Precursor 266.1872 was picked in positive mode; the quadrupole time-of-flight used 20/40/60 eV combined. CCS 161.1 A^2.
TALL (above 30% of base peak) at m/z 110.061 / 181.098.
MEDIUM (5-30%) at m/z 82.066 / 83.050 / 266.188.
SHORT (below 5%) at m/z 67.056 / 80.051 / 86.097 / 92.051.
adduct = [M+H]+
candidate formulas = C11H24FN3O3 (-0.9 ppm), C14H23N3O2 (+3.4 ppm), C7H20FN9O (+9.2 ppm), C11H27N3O2S (-9.3 ppm); 8 CHNOPSFCl formulas within 10 ppm
formula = C14H23N3O2
groups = tertiary amine, urea, piperidine, furan
smiles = CCNC(=O)NCC(c1ccco1)N1CCCCC1
